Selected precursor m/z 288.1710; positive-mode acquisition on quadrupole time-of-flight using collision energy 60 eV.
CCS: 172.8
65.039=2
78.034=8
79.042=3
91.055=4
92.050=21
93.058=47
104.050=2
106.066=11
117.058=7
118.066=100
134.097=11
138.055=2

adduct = [M+H]+
candidate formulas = C16H21N3O2 (+1.2 ppm), C11H24F3N3S (-2.0 ppm), C13H22FN3O3 (-2.8 ppm), C11H21F4N3O (+5.7 ppm), C9H18FN9O (+6.6 ppm); 14 CHNOPSFCl formulas within 10 ppm
formula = C16H21N3O2
smiles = CC(C)c1cc(C(=O)NC(c2ccccn2)C(C)C)no1
